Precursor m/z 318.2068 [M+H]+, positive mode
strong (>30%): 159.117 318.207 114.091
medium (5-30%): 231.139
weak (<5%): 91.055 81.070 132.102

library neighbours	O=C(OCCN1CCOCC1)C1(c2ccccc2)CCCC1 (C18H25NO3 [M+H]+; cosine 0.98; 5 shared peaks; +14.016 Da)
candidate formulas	C19H27NO3 (+1.4 ppm), C16H28FNO4 (-2.2 ppm), C9H25F2N7O3 (+2.6 ppm); 7 CHNOPSFCl formulas within 5 ppm
formula	C19H27NO3
smiles	O=C(OCCN1CCOCC1)C1(c2ccccc2)CCCCC1
instrument	Orbitrap ID-X
collision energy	NCE 20%
